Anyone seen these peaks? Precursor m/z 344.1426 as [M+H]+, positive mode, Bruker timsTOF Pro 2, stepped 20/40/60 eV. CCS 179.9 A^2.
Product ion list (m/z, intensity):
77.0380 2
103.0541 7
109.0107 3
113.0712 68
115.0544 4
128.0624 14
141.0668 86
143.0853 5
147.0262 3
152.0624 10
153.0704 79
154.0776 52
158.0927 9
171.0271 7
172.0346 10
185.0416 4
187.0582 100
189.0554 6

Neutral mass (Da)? 343.1354. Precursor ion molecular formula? C18H22N3O2S+. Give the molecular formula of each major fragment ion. 187.0582 C12H11S+, 185.0416 C12H9S+, 158.0927 C6H12N3O2+, 141.0668 C6H9N2O2+, 113.0712 C5H9N2O+, 109.0107 C6H5S+, 103.0541 C8H7+. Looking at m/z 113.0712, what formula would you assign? C5H9N2O+. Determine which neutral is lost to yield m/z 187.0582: C6H11N3O2. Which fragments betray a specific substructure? 77.0380 = phenyl. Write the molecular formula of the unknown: C18H21N3O2S. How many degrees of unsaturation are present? 10. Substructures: amide, urea, benzene ring, thiophene. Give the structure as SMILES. s1cccc1C(Cc1ccccc1)NC(=O)CN1CCCNC1=O.
